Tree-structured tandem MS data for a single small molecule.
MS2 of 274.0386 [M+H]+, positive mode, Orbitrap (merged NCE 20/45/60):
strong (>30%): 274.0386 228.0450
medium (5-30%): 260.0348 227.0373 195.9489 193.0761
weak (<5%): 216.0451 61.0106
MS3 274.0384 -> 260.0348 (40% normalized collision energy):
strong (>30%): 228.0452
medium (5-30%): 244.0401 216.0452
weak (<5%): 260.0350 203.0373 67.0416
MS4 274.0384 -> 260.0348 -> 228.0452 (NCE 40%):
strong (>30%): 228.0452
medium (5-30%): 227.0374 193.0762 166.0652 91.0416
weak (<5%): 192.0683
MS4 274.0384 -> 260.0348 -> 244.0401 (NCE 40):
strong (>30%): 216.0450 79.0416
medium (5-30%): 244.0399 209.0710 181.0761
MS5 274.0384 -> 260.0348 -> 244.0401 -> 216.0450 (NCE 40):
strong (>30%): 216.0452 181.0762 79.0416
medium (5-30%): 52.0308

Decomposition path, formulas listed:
C13H9ClN3O2+ -(N)-> C13H9ClN2O2+ -(O2)-> C13H9ClN2+
C13H9ClN3O2+ -(N)-> C13H9ClN2O2+ -(O)-> C13H9ClN2O+ -(CO)-> C12H9ClN2+
From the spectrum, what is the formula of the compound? C13H8ClN3O2. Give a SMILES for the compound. O=[N+]([O-])c1ccc2nc(-c3ccc(Cl)cc3)[nH]c2c1.
